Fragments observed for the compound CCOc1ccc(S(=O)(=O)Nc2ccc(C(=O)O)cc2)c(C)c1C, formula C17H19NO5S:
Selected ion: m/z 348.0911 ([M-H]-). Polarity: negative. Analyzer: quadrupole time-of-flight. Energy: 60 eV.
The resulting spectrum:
peak_mz:90.035 height:261 id:C6H4N-
peak_mz:91.043 height:277 id:C6H5N-
peak_mz:92.050 height:396 id:C6H6N-
peak_mz:119.050 height:999 id:C8H7O-
peak_mz:120.058 height:542 id:C8H8O-
peak_mz:135.046 height:405
peak_mz:136.053 height:319
peak_mz:138.014 height:420 id:C7H6OS-
peak_mz:166.010 height:351 id:C8H6O2S-
peak_mz:171.082 height:950
peak_mz:210.093 height:333
peak_mz:211.100 height:323
CCS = 184.1
